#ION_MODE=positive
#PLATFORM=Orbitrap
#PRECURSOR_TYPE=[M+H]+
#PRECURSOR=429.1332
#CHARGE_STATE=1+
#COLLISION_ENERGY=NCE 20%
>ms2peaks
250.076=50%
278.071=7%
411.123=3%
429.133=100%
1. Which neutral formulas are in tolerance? C19H20N6O4S (-1.8 ppm), C19H26ClFN4S2 (-2.9 ppm), C13H26Cl2N8O2S (-4.0 ppm); 126 CHNOPSFCl formulas within 5 ppm
2. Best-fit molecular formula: C19H20N6O4S
3. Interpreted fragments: 278.071 C11H12N5O2S+; 250.076 C10H12N5OS+
4. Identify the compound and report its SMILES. O=C(Cn1nc2c(N3CCSCC3)nccn2c1=O)Nc1ccc2c(c1)OCCO2
